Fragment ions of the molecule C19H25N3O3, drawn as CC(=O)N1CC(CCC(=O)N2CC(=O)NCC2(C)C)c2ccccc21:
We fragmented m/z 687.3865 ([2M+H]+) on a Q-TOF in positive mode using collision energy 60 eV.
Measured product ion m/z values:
strong (>30%): 129.102 130.065 174.092
medium (5-30%): 72.080 101.107 172.077 216.103
weak (<5%): 245.131 344.198
Collision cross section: 247.2
